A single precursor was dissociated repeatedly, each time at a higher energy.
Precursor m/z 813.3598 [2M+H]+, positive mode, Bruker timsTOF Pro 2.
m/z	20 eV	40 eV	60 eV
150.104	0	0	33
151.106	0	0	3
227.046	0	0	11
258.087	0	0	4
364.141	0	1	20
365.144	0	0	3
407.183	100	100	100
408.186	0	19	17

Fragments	407.183 C21H23N6O3+; 364.141 C19H18N5O3+; 227.046 C12H7N2O3+; 150.104 C8H12N3+
Formula	C21H22N6O3
Smiles	Cc1noc2nc(-c3ccco3)cc(C(=O)N(C)Cc3nnc4n3CCCCC4)c12
